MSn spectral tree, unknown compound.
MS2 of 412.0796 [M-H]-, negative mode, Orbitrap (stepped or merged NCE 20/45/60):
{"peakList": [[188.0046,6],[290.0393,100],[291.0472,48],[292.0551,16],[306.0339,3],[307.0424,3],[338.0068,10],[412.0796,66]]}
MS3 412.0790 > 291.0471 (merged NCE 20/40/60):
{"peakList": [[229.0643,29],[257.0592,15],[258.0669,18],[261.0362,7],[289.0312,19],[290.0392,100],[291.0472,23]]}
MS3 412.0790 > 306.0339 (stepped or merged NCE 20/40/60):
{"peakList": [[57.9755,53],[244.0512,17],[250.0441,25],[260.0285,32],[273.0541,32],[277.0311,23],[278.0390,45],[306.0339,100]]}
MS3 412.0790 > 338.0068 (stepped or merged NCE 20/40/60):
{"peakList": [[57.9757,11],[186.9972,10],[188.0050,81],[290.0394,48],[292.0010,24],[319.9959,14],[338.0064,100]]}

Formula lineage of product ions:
C20H18N3O3S2- -(C4H10O)-> C16H8N3O2S2-
{"formula": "C20H19N3O3S2", "smiles": "CC(C)(C)S(=O)(=O)c1cc2c(Nc3ccc4scnc4c3)ccnc2cc1O", "name": "4-(benzo[d]thiazol-5-ylamino)-6-(tert-butylsulfonyl)quinolin-7-ol"}
